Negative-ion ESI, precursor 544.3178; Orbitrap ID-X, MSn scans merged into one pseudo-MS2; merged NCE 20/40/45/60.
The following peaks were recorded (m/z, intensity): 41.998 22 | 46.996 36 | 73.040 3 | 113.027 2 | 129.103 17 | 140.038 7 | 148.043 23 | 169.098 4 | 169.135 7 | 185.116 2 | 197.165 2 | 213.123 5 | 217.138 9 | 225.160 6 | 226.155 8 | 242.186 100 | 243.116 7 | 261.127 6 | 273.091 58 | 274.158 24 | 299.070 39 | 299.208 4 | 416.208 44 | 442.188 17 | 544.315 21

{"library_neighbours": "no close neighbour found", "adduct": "[M-H]-", "formula": "C25H47N5O6S", "diagnostic_ions": "41.998 = cyanate", "smiles": "CCC(C)C(N)C(=O)NC(C(=O)NCC(=O)NC(CC(C)C)C(=O)NC(CCSC)C(=O)O)C(C)CC"}
